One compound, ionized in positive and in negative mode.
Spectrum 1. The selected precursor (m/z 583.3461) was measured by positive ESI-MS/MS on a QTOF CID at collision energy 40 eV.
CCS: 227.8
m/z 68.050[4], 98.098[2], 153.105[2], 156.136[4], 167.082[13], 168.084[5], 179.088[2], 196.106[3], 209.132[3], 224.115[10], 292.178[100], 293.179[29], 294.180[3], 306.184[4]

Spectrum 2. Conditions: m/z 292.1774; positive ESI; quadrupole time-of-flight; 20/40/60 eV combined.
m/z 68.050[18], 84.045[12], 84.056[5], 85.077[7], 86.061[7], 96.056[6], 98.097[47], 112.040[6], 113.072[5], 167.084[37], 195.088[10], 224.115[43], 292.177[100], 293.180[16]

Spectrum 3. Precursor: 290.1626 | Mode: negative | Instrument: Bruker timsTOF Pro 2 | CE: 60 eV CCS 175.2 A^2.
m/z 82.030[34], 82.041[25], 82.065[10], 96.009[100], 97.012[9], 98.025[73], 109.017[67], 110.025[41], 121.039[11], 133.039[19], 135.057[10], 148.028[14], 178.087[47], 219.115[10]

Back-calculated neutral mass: 291.1694 from 583.3461 as [2M+H]+, 291.1701 from 292.1774 as [M+H]+, 291.1699 from 290.1626 as [M-H]-.
Assigned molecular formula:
C14H21N5O2
Note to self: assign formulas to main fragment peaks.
from the [2M+H]+ precursor, 292.178 C14H22N5O2+; 224.115 C9H14N5O2+; 167.082 C8H11N2O2+; 68.050 C4H6N+
Propose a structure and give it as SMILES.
Cn1nncc1CNC(=O)C1CC(=O)N(C2CCCC2)C1
Exam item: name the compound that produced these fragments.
1-cyclopentyl-N-[(1-methyl-1H-1,2,3-triazol-5-yl)methyl]-5-oxopyrrolidine-3-carboxamide
